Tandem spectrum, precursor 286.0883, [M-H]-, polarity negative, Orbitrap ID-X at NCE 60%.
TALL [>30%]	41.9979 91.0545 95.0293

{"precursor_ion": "C16H13FNO3-", "formula": "C16H14FNO3", "name": "2-[(4-fluorophenyl)formamido]-3-phenylpropanoic acid", "smiles": "c1ccccc1CC(NC(=O)c1ccc(F)cc1)C(=O)O"}
